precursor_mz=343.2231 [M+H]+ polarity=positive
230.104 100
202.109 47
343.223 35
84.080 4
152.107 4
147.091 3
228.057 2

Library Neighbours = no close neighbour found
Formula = C18H26N6O
Smiles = Cn1cnc2c(N3CCCC3C(=O)NCC3CCCCC3)ncnc21
Instrument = Orbitrap ID-X
Collision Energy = 20% (normalized)
